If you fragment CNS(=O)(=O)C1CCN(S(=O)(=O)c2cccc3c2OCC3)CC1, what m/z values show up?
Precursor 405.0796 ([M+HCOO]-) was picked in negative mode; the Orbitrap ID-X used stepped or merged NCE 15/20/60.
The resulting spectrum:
(359.0737 | 1.00)
(93.9963 | 0.42)
(64.9698 | 0.28)
(63.9620 | 0.23)
(44.9977 | 0.16)
(119.0497 | 0.11)
(183.0115 | 0.07)
(264.0694 | 0.06)
